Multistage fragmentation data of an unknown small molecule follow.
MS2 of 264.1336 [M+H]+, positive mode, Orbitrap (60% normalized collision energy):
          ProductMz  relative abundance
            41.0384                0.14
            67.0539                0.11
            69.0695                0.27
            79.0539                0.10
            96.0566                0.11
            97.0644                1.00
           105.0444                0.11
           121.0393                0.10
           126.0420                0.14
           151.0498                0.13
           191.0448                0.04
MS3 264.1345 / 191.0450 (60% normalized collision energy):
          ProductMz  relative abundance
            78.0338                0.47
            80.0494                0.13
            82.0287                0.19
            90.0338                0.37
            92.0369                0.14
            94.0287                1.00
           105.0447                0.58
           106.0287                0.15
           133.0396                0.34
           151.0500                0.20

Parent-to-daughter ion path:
C13H18N3O3+, minus C4H11N gives C9H7N2O3+
Suggest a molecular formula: C13H17N3O3. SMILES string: COc1ncc(NC(=O)C2CC2(C)C)cc1C(N)=O. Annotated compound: 5-[(1S)-2,2-dimethylcyclopropaneamido]-2-methoxypyridine-3-carboxamide.
